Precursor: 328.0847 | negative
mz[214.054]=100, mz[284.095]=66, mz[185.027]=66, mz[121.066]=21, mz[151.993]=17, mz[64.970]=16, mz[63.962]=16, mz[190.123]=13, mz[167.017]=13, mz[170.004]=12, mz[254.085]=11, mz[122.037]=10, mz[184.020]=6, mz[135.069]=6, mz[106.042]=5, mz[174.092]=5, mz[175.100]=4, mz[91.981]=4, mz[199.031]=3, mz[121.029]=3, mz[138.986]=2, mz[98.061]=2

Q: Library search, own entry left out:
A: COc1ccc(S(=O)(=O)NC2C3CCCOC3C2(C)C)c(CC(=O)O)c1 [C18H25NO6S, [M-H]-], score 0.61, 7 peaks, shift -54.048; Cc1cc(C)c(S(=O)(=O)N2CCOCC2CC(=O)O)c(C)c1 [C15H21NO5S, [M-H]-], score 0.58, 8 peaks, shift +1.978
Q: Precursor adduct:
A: [M-H]-
Q: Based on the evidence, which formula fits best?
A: C14H19NO6S
Q: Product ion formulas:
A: 284.095 C13H18NO4S-; 214.054 C9H12NO3S-; 185.027 C8H9O3S-
Q: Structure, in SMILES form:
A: COc1ccc(S(=O)(=O)N(C)C2CCOC2)c(CC(=O)O)c1
Q: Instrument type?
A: Orbitrap ID-X
Q: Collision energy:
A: merged NCE 20/45/60
